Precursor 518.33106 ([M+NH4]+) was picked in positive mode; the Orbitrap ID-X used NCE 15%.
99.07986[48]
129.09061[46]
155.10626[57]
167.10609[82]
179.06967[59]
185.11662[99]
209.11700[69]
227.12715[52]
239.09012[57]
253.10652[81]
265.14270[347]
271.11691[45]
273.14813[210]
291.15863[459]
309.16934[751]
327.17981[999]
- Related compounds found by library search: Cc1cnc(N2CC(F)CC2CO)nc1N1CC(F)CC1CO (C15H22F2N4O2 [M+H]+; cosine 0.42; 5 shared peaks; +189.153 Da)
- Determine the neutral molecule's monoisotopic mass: 500.2985
- Formula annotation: C26H44O9
- Determine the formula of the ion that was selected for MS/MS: C26H48NO9+
- Can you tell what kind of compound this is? Fatty Acyls / Fatty acids and conjugates
- NP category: Polyketides; Linear polyketides
- Identify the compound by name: Mupirocin
- Predicted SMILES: CC(=CC(=O)OCCCCCCCCC(=O)O)CC1OCC(CC2OC2C(C)C(C)O)C(O)C1O
- Organisms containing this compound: Pseudomonas fluorescens
